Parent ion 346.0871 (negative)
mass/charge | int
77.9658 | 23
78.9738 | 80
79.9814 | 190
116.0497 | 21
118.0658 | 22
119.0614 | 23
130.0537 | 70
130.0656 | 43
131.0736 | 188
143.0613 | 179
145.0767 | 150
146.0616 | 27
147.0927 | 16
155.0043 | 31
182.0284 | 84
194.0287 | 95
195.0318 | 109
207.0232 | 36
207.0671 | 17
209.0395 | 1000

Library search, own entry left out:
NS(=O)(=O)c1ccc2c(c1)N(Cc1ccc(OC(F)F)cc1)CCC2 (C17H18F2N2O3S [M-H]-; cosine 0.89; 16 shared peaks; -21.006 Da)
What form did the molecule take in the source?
[M-H]-
Candidate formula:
C16H17N3O4S
What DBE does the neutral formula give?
10
Structural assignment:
c1cc(S(N)(=O)=O)cc2c1CCCN2Cc1ccccc1[N+](=O)[O-]
Instrument:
Bruker timsTOF Pro 2
CE:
60 eV
Collision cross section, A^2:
181.7
